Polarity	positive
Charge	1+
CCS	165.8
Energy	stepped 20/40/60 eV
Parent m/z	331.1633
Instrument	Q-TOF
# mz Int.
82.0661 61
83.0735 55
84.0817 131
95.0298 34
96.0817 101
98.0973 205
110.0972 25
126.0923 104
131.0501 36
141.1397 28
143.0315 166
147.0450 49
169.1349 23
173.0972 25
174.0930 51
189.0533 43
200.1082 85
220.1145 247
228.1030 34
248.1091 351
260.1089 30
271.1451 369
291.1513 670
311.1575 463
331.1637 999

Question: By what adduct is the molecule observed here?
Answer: [M+H]+
Question: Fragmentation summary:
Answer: 311.1575 C16H21F2N2O2+, 291.1513 C16H20FN2O2+, 271.1451 C16H19N2O2+
Question: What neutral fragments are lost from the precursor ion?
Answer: FH (hydrogen fluoride) to 311.1575
Question: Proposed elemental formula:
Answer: C16H21F3N2O2
Question: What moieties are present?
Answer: amide, secondary amine, benzene ring, pyrrolidine, trifluoromethyl
Question: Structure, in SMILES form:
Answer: c1ccc(C(F)(F)F)c(OC(C)C(=O)N2CCC(CNC)C2)c1
